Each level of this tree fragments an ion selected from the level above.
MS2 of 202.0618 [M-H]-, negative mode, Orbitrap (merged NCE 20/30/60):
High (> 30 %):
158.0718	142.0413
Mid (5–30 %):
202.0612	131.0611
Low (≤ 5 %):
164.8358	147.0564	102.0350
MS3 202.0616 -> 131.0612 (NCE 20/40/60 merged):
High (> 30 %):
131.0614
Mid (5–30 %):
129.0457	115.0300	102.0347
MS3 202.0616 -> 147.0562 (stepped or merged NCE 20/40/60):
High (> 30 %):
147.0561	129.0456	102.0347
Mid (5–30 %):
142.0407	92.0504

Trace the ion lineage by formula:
C10H8N3O2- -(C2HNO2)-> C8H7N2-
C10H8N3O2- -(C2HNO)-> C8H7N2O-
- From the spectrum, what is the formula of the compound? C10H9N3O2
- What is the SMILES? O=C(O)CNc1ncnc2ccccc12
